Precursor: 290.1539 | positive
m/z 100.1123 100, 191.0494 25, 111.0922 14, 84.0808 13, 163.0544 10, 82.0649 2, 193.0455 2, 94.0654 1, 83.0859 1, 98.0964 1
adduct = [M+H]+
candidate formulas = C12H23N3O3S (+2.1 ppm), C9H21F2N3O5 (+5.9 ppm), C14H21F2NO3 (-8.0 ppm); 18 CHNOPSFCl formulas within 10 ppm
formula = C12H23N3O3S
fragments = 191.0494 C6H11N2O3S+; 163.0544 C5H11N2O2S+; 111.0922 C6H11N2+; 100.1123 C6H14N+; 84.0808 C5H10N+
smiles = O=C1NCCCCC1NS(=O)(=O)N1CCCCCC1
instrument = Bruker timsTOF Pro 2
collision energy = 40 eV
ccs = 161.3
